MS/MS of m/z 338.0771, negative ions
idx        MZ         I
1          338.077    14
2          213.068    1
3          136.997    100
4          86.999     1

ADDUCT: [M-H]-
CANDIDATE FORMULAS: C18H14FN3OS (+0.6 ppm), C20H18ClNS (-1.4 ppm), C9H20ClF2N3O4S (+3.7 ppm), C15H12F3N3O3 (+3.8 ppm), C10H21ClF3N3S2 (+7.7 ppm); 87 CHNOPSFCl formulas within 10 ppm
FORMULA: C15H12F3N3O3
FRAGMENTS: 136.997 C3F3N2O-
SMILES: CCc1ccc2occ(C(=O)NCc3noc(C(F)(F)F)n3)c2c1
INSTRUMENT: Bruker timsTOF Pro 2
COLLISION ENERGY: 20 eV
CCS: 188.8
